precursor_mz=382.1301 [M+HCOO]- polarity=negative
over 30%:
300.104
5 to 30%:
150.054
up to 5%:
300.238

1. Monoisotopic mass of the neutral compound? 337.1326
2. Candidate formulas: C10H23ClF3N5S (+1.2 ppm), C17H20FNO5 (-1.9 ppm), C13H21F6NS (+6.0 ppm), C15H25F2NOS2 (-7.9 ppm), C14H24ClNO6 (+8.0 ppm); 56 CHNOPSFCl formulas within 10 ppm
3. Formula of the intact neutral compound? C17H20FNO5
4. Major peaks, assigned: 300.104 C17H15FNO3-; 150.054 C8H8NO2-
5. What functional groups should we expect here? amide; alcohol; benzene ring; morpholine; aryl fluoride
6. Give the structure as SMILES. O=C(C1=CC(O)C(O)C(O)C1)N1CCOC(c2ccccc2F)C1
7. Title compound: (1R,2S,3R)-5-[2-(2-fluorophenyl)morpholine-4-carbonyl]cyclohex-4-ene-1,2,3-triol
8. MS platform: Bruker timsTOF Pro 2
9. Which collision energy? 40 eV
10. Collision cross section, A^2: 188.5
